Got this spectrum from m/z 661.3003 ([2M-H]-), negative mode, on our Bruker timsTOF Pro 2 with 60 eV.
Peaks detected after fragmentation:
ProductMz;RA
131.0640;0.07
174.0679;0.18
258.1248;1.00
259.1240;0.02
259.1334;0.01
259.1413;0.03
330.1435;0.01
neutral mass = 331.1532
formula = C17H21N3O4
fragments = 258.1248 C14H16N3O2-; 174.0679 C9H8N3O-
groups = carboxylic acid; amide; benzene ring; imidazole
smiles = Cn1cnc2cc(C(=O)N(CCC(=O)O)CC3CCCO3)ccc21
